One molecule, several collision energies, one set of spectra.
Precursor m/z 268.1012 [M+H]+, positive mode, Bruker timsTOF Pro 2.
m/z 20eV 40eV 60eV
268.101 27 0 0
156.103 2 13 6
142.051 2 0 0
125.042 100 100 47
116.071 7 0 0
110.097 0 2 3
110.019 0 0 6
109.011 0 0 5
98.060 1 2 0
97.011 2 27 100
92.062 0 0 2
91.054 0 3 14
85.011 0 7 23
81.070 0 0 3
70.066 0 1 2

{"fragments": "156.103 C8H14NO2+; 125.042 C7H9S+; 85.011 C4H5S+", "formula": "C13H17NO3S", "smiles": "CC(C)(C(=O)N1CCC(C(=O)O)C1)c1cccs1", "name": "1-[2-methyl-2-(thiophen-2-yl)propanoyl]pyrrolidine-3-carboxylic acid"}
